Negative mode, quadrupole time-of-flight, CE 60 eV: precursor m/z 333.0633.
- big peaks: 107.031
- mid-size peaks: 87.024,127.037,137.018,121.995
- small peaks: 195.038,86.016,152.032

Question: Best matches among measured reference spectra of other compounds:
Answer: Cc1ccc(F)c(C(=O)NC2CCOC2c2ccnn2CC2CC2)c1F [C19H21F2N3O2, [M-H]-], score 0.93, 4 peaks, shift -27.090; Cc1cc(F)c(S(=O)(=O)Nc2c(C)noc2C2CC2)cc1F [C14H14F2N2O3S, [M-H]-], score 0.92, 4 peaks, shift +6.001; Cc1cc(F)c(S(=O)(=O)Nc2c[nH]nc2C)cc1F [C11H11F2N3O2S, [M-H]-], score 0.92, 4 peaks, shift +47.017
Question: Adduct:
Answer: [M-H]-
Question: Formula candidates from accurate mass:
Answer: C15H12F2N4OS (+1.8 ppm), C12H19ClF3O3P (-2.0 ppm), C8H17Cl2FN6O3 (-5.2 ppm); 100 CHNOPSFCl formulas within 10 ppm
Question: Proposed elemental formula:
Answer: C15H12F2N4OS
Question: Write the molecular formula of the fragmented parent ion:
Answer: C15H11F2N4OS-
Question: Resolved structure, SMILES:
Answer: Cc1cc(F)c(C(=O)Nc2nc(-c3cnn(C)c3)cs2)cc1F
